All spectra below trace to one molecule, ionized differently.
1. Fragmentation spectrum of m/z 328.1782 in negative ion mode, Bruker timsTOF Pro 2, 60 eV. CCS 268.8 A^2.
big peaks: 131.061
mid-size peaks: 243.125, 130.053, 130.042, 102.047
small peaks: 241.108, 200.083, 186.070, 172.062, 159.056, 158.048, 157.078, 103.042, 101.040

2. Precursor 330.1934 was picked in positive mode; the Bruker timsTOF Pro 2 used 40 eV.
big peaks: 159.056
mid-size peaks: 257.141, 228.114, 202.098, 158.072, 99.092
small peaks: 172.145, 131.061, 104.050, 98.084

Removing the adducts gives 329.1855 from 328.1782 as [M-H]-, 329.1861 from 330.1934 as [M+H]+.
Question: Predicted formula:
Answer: C17H23N5O2
Question: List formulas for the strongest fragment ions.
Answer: from the [M+H]+ precursor, 257.141 C14H17N4O+; 202.098 C11H12N3O+; 159.056 C9H7N2O+; 158.072 C9H8N3+; 99.092 C5H11N2+
Question: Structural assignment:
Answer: C1CN(C(=O)c2n[nH]c3ccc(C)cc23)CCN1CC(=O)NCC
